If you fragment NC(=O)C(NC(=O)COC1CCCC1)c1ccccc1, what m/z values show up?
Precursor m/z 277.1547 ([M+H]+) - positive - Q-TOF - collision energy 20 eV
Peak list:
# mass/charge|relative abundance [%]
233.127|6
232.134|100
204.139|4
164.072|84
134.059|3
120.082|26
120.078|3
106.065|11
CCS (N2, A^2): 164.6
